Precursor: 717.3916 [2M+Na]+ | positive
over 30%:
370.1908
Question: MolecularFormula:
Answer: C19H26FN3O2
Question: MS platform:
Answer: Bruker timsTOF Pro 2
Question: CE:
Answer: 40 eV
Question: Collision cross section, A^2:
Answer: 261.3
